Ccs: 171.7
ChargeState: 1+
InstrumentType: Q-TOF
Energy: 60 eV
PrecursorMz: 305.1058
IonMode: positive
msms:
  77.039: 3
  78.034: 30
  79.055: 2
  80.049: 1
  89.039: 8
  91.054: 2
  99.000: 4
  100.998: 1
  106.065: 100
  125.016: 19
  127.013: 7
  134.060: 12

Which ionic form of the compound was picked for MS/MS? [M+H]+. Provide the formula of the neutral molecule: C16H17ClN2O2. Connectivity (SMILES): COc1cccc(Cl)c1CNC(=O)CCc1ccccn1.
